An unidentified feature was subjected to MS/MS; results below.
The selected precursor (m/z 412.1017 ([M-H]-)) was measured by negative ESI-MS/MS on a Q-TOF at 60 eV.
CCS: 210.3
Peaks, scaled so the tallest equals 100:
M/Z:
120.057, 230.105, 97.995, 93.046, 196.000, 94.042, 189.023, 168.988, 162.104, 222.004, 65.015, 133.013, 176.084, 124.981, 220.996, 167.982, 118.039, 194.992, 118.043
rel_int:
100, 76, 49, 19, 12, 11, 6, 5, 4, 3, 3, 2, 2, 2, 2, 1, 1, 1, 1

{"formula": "C20H20ClN5OS", "groups": "amide; aniline nitrogen; benzene ring; piperidine; thiazole; aryl chloride", "smiles": "O=C(Nc1ncc(Cc2cccc(Cl)c2)s1)C1CCCN(c2cnccn2)C1", "name": "N-{5-[(3-chlorophenyl)methyl]-1,3-thiazol-2-yl}-1-(pyrazin-2-yl)piperidine-3-carboxamide"}
